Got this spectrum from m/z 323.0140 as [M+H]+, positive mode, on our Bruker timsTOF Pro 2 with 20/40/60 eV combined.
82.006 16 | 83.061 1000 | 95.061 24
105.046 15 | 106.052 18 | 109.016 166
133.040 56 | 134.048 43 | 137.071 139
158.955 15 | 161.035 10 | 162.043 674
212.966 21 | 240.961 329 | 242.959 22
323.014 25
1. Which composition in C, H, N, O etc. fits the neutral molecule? C12H11BrN4O2
2. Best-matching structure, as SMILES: Cc1cnn(CCc2nc(-c3ccc(Br)o3)no2)c1
